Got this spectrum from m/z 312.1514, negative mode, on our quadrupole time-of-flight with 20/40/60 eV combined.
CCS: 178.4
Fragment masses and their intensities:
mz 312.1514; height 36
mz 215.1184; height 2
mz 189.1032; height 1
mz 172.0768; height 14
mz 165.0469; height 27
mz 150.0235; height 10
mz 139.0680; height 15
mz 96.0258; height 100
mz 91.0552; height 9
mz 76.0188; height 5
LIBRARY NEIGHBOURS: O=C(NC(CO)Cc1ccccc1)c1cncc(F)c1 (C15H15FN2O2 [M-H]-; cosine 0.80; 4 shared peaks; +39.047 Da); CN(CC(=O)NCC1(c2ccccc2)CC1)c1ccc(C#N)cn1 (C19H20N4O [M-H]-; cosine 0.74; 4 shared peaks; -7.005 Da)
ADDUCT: [M-H]-
FORMULA: C18H20FN3O
FRAGMENTS: 165.0469 C8H6FN2O-, 139.0680 C7H8FN2-, 96.0258 C5H3FN-
RDBE: 10
SMILES: C1C(CNC(=O)NC(C)c2cncc(F)c2)C1c1ccccc1
